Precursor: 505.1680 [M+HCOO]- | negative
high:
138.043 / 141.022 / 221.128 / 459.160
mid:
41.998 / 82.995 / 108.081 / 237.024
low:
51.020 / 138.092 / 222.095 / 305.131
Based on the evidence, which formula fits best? C23H29ClN4O2S. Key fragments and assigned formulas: 459.160 C23H28ClN4O2S-; 108.081 C7H10N-; 41.998 CNO-. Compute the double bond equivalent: 11. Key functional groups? amide, pyridine, thiophene, aryl chloride. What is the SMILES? Cc1ncc(Cl)cc1NCc1ccc(C(=O)NC(CC2CCCC2)C(=O)NC2CC2)s1. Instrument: Orbitrap ID-X. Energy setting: stepped or merged NCE 15/20/60.
